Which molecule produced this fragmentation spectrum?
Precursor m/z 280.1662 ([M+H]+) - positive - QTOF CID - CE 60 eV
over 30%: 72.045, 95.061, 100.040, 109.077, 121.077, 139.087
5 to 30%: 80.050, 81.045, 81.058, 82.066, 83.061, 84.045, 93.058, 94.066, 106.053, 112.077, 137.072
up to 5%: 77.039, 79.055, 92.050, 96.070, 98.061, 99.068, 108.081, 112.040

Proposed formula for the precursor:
C14H22N3O3+
What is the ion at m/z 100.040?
C4H6NO2+
Going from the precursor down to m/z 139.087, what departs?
C7H11NO2
Neutral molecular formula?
C14H21N3O3
RDBE:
6
Predicted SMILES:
Cc1cnn(CC2CN(C3CC(C)OC3=O)CCO2)c1
